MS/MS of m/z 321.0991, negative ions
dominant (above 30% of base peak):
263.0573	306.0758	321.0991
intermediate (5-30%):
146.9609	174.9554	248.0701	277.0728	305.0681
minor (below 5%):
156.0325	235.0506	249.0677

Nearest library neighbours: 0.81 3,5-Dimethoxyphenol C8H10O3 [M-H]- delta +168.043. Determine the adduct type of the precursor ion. [M-H]-. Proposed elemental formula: C17H14N4O3. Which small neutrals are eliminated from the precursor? CH3 (a methyl radical) to 306.0758. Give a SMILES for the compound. COc1cc(OC)cc(-c2nc3c4ccccc4[nH]c(=O)n3n2)c1. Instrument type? Orbitrap ID-X. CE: stepped or merged NCE 20/45/60.
